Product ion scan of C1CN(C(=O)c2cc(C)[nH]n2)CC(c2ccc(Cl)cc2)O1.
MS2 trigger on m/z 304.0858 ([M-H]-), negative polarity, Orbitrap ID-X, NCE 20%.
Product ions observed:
msms <- data.frame(mz = c(81.0453, 125.0351, 150.0667, 153.0106, 164.0824, 248.0351, 260.0592, 304.0852),
  intensity = c(15, 100, 18, 40, 2, 4, 4, 21),
  annotation = c("C4H5N2-", NA, "C7H8N3O-", "C8H6ClO-", "C8H10N3O-", "C12H9ClN2O2-", "C13H11ClN3O-", "C15H15ClN3O2-"))
